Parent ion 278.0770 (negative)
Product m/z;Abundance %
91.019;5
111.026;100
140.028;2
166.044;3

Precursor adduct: [M-H]-. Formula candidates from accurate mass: C13H14FN3OS (+0.4 ppm), C11H16F2NO3P (+2.5 ppm), C16H13N3S (+4.5 ppm), C12H19ClFNOS (-6.1 ppm), C13H17N3S2 (-7.6 ppm); 28 CHNOPSFCl formulas within 10 ppm. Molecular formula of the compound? C13H14FN3OS. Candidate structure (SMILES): Fc1ccccc1OCCSc1nnc(C2CC2)[nH]1. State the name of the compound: 3-cyclopropyl-5-{[2-(2-fluorophenoxy)ethyl]sulfanyl}-4H-1,2,4-triazole. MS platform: Bruker timsTOF Pro 2. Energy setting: stepped 20/40/60 eV. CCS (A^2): 164.1.
